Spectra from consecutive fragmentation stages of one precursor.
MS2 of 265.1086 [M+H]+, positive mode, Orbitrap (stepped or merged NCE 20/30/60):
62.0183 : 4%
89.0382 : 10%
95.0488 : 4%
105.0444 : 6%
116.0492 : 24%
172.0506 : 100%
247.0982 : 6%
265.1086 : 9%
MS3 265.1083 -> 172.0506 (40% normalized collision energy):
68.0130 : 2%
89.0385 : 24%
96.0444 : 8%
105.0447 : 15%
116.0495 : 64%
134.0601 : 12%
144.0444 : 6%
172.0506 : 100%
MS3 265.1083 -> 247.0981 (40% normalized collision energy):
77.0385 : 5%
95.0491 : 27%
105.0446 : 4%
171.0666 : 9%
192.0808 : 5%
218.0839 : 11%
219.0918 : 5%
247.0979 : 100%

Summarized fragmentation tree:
C15H13N4O+ -(C6H7N)-> C9H6N3O+
C15H13N4O+ -(H2O)-> C15H11N4+
{"formula": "C15H12N4O", "smiles": "O=C(Nc1ccccc1)c1cn[nH]c1-c1ccccn1"}
